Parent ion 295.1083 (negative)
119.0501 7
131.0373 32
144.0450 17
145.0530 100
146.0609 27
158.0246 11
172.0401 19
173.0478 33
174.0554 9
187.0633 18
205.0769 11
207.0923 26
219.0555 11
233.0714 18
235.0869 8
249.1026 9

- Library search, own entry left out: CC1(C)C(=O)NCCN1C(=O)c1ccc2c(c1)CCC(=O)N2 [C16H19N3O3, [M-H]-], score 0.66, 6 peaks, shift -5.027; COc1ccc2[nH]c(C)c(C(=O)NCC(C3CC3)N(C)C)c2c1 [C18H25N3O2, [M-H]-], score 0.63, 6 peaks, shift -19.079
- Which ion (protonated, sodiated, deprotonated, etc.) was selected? [M-H]-
- Neutral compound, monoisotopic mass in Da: 296.1161
- Formula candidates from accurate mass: C17H16N2O3 (-1.7 ppm), C11H17N6O2P (+1.7 ppm), C10H16N8OS (-4.1 ppm); 17 CHNOPSFCl formulas within 5 ppm
- What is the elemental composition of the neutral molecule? C17H16N2O3
- Fragment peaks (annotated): 187.0633 C11H9NO2-, 173.0478 C10H7NO2-, 172.0401 C10H6NO2-, 146.0609 C9H8NO-, 145.0530 C9H7NO-
- Functional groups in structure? phenol, alcohol, benzene ring, pyridine
- Elucidated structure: Cc1noc(C)c1-c1cc(O)cc(C(O)c2cccnc2)c1
- Compound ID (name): OXFBD04
- Which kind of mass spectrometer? Orbitrap ID-X
- Energy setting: 60% (normalized)
